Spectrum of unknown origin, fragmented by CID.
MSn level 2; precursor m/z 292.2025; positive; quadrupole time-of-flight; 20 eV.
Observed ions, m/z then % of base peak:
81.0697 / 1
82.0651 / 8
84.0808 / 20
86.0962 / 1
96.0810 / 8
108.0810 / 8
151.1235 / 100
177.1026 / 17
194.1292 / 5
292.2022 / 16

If [M+H]+ is correct, the neutral compound is 292.2025 - 1.0073 = 291.1952 Da.
My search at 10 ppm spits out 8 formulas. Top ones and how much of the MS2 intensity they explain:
C9H25N9S -0.5 ppm, 87%
C16H25N3O2 +1.9 ppm, 100%
C13H26FN3O3 -2.0 ppm, 23%
C11H26ClN7 +4.8 ppm, 36%
C9H22FN9O +7.2 ppm, 100%
Parsimony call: C16H25N3O2 (+1.9 ppm, RDBE 6) beats C9H22FN9O, which covers the fragments equally but needs more heteroatom kinds.
The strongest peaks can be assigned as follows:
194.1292 C10H16N3O+, loss of C6H10O
177.1026 C10H13N2O+, loss of C6H13NO
151.1235 C9H15N2+, loss of C7H11NO2
108.0810 C7H10N+, loss of C9H16N2O2
96.0810 C6H10N+, loss of C10H16N2O2
84.0808 C5H10N+, loss of C11H16N2O2; tetrahydropyridinium (piperidine type)
82.0651 C5H8N+, loss of C11H18N2O2
Fragment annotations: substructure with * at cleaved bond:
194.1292 *NC(=O)N1CCC(n2cccc2)CC1
177.1026 *C(=O)N1CCC(n2cccc2)CC1
151.1235 *N1CCC(n2cccc2)CC1
96.0810 *NC1CCC(*)CC1
Everything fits O=C(NC1CCC(O)CC1)N1CCC(n2cccc2)CC1, a C16H25N3O2 molecule.
